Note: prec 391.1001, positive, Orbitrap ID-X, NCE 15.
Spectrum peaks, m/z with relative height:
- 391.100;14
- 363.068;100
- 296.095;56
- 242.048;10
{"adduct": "[M+H]+", "precursor_ion": "C15H23N2O6S2+", "fragments": "363.068 C13H19N2O6S2+, 296.095 C14H18NO4S+, 242.048 C10H12NO4S+", "neutral_losses": "C2H4 (ethylene) to 363.068", "formula": "C15H22N2O6S2", "groups": "ester; sulfonamide; benzene ring; piperidine", "smiles": "CCOC(=O)c1cccc(S(=O)(=O)N2CCCC(NS(C)(=O)=O)C2)c1"}
